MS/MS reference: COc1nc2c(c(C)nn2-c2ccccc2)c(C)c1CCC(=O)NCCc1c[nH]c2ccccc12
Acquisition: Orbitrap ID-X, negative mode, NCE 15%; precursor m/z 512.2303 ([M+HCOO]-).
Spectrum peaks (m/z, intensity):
| m/z | rel. int. | ion |
|---|---|---|
| 466.2249 | 100 | C28H28N5O2- |
| 434.1984 | 52 | C27H24N5O- |
| 291.1253 | 21 | C17H15N4O- |
| 44.9979 | 11 |  |
